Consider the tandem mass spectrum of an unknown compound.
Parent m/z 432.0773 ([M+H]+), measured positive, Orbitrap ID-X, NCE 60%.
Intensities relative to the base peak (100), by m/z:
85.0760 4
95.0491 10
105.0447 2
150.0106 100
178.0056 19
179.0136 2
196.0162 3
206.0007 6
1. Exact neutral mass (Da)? 431.0707
2. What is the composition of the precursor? C20H19ClN3O4S+
3. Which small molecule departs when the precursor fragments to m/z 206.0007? C10H14N2O2S
4. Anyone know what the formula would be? C20H18ClN3O4S
5. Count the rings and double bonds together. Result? 13
6. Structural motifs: amide, sulfonamide, benzene ring, pyridine, piperazine, aryl chloride
7. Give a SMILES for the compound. O=C(c1cc(=O)[nH]c2ccc(Cl)cc12)N1CCN(S(=O)(=O)c2ccccc2)CC1
